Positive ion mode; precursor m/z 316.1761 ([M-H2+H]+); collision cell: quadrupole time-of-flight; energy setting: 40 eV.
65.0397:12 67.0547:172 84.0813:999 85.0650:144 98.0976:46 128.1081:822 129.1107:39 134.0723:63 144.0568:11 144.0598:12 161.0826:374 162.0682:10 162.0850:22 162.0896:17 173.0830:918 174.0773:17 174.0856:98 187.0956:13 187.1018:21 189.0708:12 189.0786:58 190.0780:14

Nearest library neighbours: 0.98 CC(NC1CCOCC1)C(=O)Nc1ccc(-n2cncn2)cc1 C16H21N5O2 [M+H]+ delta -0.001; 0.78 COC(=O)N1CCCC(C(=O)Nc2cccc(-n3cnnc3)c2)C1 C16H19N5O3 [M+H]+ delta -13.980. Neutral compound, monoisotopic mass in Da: 317.1852. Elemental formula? C16H23N5O2. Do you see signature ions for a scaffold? 84.0813 = tetrahydropyridinium (piperidine type). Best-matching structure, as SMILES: C1CC2(CCN1)CC2C(=O)NC1CCN(c2cnn(C)c2)C1=O.
